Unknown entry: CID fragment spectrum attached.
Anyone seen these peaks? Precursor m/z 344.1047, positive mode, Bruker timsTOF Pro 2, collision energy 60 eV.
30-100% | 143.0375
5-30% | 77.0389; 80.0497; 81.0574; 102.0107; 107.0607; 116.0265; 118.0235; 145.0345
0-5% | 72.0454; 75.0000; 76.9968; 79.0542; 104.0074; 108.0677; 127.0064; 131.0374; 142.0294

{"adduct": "[M+H]+", "formula": "C14H19Cl2N5O", "smiles": "n1c(C)c(Cl)c(C)n1CCNC(=O)Cn1nc(C)c(Cl)c1C"}
